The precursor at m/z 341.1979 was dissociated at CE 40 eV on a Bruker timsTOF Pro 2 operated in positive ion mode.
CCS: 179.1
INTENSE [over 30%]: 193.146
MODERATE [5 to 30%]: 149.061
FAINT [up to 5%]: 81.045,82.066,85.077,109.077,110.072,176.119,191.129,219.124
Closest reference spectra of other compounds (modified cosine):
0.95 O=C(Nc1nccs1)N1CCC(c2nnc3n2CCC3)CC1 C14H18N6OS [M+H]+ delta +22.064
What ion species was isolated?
[M+H]+
Deduce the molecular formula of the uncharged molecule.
C19H24N4O2
2D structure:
CCc1ccc(O)c(C(=O)N2CCC(c3nnc4n3CCC4)CC2)c1
Proper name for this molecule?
4-ethyl-2-(4-{5H,6H,7H-pyrrolo[2,1-c][1,2,4]triazol-3-yl}piperidine-1-carbonyl)phenol
